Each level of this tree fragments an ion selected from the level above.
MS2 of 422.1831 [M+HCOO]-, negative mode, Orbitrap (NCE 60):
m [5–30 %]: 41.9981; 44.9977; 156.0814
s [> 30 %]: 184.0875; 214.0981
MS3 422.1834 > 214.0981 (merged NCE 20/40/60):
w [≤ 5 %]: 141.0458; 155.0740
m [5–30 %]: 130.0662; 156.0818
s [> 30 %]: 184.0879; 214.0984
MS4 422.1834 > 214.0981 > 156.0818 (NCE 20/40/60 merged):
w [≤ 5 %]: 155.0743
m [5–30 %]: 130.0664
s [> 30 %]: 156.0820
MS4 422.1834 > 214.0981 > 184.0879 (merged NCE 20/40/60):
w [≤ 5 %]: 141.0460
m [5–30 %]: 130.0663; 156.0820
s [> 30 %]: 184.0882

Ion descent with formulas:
C22H24N5O4- -(C10H12N2O3)-> C12H12N3O- -(CH2N2O)-> C11H10N-
C22H24N5O4- -(C10H12N2O3)-> C12H12N3O- -(CH2O)-> C11H10N3-
Neutral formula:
C21H23N5O2
Which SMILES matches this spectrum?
Cc1cnccc1CCNC(=O)Nc1cccc(-c2n[nH]c3c2COCC3)c1
